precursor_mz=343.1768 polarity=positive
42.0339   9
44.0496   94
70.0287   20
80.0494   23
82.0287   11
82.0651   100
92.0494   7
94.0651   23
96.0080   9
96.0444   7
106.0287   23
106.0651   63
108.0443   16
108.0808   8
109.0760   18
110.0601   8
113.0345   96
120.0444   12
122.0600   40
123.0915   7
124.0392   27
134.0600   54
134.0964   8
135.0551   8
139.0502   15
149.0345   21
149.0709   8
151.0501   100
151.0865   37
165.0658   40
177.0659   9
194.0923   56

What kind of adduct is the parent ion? [M+H]+
Which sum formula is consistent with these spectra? C18H22N4O3
Total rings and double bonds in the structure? 10
What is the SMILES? Cc1cc(C)cc(NC(=O)CN2CCC(c3cc(=O)[nH]c(=O)[nH]3)C2)c1
MS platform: Orbitrap ID-X
CE: 60% (normalized)
